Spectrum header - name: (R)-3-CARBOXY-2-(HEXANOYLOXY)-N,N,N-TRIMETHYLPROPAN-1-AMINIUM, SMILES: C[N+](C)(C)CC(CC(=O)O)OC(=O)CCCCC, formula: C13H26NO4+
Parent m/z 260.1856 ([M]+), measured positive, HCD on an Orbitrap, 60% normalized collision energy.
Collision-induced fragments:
Minor	43.054 [C3H7+]
Intermediate	57.033 [C3H5O+],60.081 [C3H10N+]
Dominant	85.028 [C4H5O2+]
